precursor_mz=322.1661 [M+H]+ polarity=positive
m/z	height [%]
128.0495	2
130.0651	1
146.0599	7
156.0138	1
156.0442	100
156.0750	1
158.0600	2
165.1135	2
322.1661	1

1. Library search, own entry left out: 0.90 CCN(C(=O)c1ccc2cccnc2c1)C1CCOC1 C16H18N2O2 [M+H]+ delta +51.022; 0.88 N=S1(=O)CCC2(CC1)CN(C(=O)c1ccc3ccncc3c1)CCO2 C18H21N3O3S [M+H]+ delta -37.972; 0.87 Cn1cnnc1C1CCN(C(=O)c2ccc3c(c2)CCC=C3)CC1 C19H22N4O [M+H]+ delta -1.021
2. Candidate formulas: C18H19N5O (-0.4 ppm), C18H27NS2 (+1.0 ppm), C15H28FNOS2 (-2.5 ppm), C7H22ClF2N9O (-4.9 ppm); 13 CHNOPSFCl formulas within 5 ppm
3. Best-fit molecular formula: C18H19N5O
4. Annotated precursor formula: C18H20N5O+
5. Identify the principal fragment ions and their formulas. 156.0442 C10H6NO+
6. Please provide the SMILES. Cc1nc(C2CCN(C(=O)c3ccc4ncccc4c3)CC2)n[nH]1
7. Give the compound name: 6-[4-(5-METHYL-4H-1,2,4-TRIAZOL-3-YL)PIPERIDINE-1-CARBONYL]QUINOLINE
8. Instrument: Orbitrap ID-X
9. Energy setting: NCE 45
